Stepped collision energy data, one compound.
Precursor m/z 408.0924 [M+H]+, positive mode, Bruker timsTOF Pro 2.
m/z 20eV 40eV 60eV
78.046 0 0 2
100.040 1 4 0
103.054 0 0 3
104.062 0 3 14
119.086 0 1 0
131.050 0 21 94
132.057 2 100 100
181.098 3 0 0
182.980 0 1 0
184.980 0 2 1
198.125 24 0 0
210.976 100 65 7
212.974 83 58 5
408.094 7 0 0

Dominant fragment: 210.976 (C9H8BrO+) at low energy, 132.057 (C7H6N3+) at high energy.
Fragments: 210.976 C9H8BrO+, 198.125 C9H16N3O2+, 132.057 C7H6N3+, 131.050 C9H7O+, 104.062 C8H8+
Formula: C18H22BrN3O3
Smiles: C(C)(C)(C)c1noc(CCC(=O)NC2CCOc3c(Br)cccc32)n1
